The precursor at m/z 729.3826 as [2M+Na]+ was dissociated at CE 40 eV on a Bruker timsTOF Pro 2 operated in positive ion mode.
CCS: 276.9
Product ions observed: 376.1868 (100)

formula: C18H23N7O
